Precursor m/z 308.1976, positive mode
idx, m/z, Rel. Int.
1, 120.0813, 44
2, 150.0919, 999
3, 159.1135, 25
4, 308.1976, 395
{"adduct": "[M+H]+", "candidate_formulas": "C16H25N3O3 (+2.4 ppm), C15H30ClNO3 (-3.6 ppm), C14H22FN7 (-5.7 ppm), C16H28ClF2N (+8.1 ppm); 14 CHNOPSFCl formulas within 10 ppm", "formula": "C16H25N3O3", "fragments": "150.0919 C9H12NO+; 120.0813 C8H10N+", "smiles": "C1CCC(O)(CC(N)=O)CN1Cc1c(C)cc(C)nc1OC", "instrument": "Bruker timsTOF Pro 2", "collision_energy": "20 eV", "ccs": "170.7"}
